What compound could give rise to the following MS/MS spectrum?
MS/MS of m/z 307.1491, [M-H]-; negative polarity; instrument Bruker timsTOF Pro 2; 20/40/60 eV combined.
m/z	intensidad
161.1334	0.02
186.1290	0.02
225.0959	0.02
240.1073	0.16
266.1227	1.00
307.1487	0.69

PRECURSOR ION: C16H23N2O2S-
FORMULA: C16H24N2O2S
RDBE: 6
GROUPS: nitrile, sulfonamide, benzene ring
SMILES: CC(CC#N)NS(=O)(=O)c1c(C)cc(C(C)(C)C)cc1C
